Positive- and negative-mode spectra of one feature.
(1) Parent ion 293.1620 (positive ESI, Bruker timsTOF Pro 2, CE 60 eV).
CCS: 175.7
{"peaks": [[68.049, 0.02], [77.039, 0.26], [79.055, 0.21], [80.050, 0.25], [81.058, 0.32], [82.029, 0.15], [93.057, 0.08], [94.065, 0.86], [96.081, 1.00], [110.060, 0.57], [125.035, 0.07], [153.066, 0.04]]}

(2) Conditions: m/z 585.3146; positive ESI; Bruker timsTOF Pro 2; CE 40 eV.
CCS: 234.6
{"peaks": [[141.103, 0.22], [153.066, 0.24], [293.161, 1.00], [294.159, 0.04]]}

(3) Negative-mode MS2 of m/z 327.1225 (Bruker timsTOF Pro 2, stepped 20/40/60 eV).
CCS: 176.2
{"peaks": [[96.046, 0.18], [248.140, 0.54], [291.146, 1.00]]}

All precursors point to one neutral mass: 292.1547 from 293.1620 as [M+H]+, 292.1537 from 585.3146 as [2M+H]+, 292.1531 from 327.1225 as [M+Cl]-.
{"formula": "C14H20N4O3", "fragments": "from the [2M+H]+ precursor, 293.161 C14H21N4O3+, 153.066 C7H9N2O2+, 141.103 C7H13N2O+", "smiles": "CCn1cc(CNC(=O)C23CCC2CNC3)c(=O)[nH]c1=O"}
